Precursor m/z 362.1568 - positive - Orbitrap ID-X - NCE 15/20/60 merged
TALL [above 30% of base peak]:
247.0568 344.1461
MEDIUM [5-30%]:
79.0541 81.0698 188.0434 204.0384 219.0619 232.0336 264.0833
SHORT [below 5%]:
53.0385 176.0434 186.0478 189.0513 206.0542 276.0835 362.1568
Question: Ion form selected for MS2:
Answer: [M+H]+
Question: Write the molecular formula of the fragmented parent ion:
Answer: C20H22F2NO3+
Question: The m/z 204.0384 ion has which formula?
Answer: C12H6F2O+
Question: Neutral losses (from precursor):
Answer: H2O (water) to 344.1461
Question: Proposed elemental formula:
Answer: C20H21F2NO3
Question: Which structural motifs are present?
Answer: amide; alcohol; methoxy; benzene ring; aryl fluoride
Question: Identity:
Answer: 2',3-difluoro-N-[2-(1-hydroxycyclobutyl)ethyl]-4'-methoxy-[1,1'-biphenyl]-4-carboxamide
Question: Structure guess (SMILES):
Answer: COc1ccc(-c2ccc(C(=O)NCCC3(O)CCC3)c(F)c2)c(F)c1
